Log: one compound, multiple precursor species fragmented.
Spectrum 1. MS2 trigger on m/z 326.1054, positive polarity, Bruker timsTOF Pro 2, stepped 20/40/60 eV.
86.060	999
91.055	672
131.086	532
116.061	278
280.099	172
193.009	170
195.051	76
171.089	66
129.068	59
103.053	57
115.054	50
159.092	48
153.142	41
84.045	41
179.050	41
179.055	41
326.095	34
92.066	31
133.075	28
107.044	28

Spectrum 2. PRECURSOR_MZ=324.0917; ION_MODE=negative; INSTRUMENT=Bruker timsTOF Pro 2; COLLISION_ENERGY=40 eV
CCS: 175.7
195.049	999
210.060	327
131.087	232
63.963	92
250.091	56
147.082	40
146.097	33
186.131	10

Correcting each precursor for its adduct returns 325.0981 from 326.1054 as [M+H]+; 325.0990 from 324.0917 as [M-H]-.
- Best-fit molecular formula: C15H19NO5S
- Major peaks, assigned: from the [M+H]+ precursor, 280.099 C14H18NO3S+; 131.086 C10H11+; 116.061 C9H8+; 91.055 C7H7+; 86.060 C4H8NO+
- Suggested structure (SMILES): O=C(O)C1(NS(=O)(=O)c2ccc3c(c2)CCCC3)CCOC1
